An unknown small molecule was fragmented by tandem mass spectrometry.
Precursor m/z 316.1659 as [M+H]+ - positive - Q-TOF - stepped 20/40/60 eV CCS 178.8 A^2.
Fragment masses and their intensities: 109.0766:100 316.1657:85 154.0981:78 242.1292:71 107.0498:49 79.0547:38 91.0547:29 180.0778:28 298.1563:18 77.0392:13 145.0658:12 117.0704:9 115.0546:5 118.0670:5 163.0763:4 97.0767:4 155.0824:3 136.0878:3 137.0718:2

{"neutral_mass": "315.1583", "precursor_ion": "C17H22N3O3+", "fragments": "298.1563 C17H20N3O2+, 242.1292 C14H16N3O+, 154.0981 C7H12N3O+, 145.0658 C10H9O+, 109.0766 C6H9N2+, 91.0547 C7H7+, 79.0547 C6H7+, 77.0392 C6H5+", "neutral_losses": "H2O (water) to 298.1563, C3H6O2 (C3H6O2 (methyl acetate or propionic acid)) to 242.1292", "diagnostic_ions": "91.0547 = benzyl/tropylium; 77.0392 = phenyl", "formula": "C17H21N3O3", "rdbe": "9", "groups": "carboxylic acid; amide; benzene ring; pyrazole", "smiles": "Cc1cc(C)n(CC(=O)NC(c2ccccc2)C(C)C(=O)O)n1", "name": "3-[2-(3,5-dimethyl-1H-pyrazol-1-yl)acetamido]-2-methyl-3-phenylpropanoic acid"}
